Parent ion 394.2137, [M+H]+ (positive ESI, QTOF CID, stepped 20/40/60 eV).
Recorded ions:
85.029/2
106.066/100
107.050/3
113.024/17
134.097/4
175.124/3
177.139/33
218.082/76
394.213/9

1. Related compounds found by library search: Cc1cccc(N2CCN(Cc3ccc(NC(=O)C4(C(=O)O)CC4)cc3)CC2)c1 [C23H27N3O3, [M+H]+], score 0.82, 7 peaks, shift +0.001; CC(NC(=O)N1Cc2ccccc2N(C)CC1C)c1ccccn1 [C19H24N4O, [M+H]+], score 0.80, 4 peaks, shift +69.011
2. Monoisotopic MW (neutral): 393.2052
3. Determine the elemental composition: C23H27N3O3
4. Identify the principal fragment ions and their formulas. 218.082 C12H12NO3+, 177.139 C11H17N2+, 175.124 C11H15N2+, 134.097 C9H12N+, 113.024 C5H5O3+, 106.066 C7H8N+
5. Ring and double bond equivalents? 12
6. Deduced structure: C(=O)(O)C1CC1C(=O)Nc1ccc(CN2CCN(c3cccc(C)c3)CC2)cc1
